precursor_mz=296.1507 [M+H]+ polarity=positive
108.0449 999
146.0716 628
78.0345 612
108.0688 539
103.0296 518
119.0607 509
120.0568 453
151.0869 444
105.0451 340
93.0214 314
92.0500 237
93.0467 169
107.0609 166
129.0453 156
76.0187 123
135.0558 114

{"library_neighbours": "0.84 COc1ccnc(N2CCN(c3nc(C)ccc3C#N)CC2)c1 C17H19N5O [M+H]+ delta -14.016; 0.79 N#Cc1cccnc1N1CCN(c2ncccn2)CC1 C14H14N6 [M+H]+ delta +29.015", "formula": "C16H17N5O", "fragments": "146.0716 C8H8N3+; 108.0449 C6H6NO+; 78.0345 C5H4N+", "groups": "methoxy, nitrile, pyridine, piperazine", "smiles": "COc1ccnc(N2CCN(c3ncccc3C#N)CC2)c1", "instrument": "Bruker timsTOF Pro 2", "collision_energy": "60 eV", "ccs": "169.2"}
